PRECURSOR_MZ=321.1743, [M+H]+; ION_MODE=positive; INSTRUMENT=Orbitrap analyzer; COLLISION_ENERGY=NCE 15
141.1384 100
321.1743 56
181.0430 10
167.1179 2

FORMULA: C16H24N4OS
PRECURSOR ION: C16H25N4OS+
SMILES: Cc1nsc(NC2CC2)c1C(=O)N1CCC(N2CCCC2)C1
